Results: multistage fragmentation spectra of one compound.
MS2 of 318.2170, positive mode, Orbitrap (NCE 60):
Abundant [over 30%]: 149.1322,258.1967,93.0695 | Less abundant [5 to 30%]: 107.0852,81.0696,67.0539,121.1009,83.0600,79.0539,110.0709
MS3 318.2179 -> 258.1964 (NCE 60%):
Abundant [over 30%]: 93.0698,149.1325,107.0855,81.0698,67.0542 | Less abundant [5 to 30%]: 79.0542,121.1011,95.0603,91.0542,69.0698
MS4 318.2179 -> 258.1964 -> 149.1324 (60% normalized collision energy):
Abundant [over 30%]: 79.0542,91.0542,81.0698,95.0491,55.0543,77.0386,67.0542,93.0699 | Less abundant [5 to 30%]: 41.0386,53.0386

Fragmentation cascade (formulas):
C18H28N3O2+ -(C2H4O2)-> C16H24N3+ -(C5H7N3)-> C11H17+
Q: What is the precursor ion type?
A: [M+H]+
Q: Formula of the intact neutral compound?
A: C18H27N3O2
Q: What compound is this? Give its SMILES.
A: COC(=O)C(CC1C=NC=N1)NCC12CC3CC(CC(C3)C1)C2
Q: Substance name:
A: M2 ion channel blocker
